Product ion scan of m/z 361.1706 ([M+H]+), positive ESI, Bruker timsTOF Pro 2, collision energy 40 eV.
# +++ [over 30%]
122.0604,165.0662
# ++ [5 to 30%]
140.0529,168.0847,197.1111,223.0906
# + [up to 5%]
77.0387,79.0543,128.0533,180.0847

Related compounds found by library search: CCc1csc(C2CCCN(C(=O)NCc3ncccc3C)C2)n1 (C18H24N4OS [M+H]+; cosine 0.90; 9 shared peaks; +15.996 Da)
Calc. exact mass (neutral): 360.1620
State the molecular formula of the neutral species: C18H24N4O2S
Molecular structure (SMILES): CCc1csc(C2CCCN(C(=O)NCc3cccc(OC)n3)C2)n1
